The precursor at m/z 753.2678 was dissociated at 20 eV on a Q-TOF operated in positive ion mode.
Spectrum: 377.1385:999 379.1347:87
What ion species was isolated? [2M+H]+
Q: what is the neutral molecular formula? C18H21ClN4O3
Double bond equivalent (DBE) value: 10
